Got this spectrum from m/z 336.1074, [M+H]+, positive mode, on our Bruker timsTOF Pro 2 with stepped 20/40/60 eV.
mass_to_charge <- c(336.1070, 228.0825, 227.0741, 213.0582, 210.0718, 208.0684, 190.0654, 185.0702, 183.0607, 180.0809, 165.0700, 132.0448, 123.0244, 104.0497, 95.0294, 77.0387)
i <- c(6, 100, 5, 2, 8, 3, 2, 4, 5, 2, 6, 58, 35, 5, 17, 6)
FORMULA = C17H18FNO3S
NAME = 3-fluoro-N-{3-[(propane-2-sulfonyl)methyl]phenyl}benzamide
SMILES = CC(C)S(=O)(=O)Cc1cccc(NC(=O)c2cccc(F)c2)c1
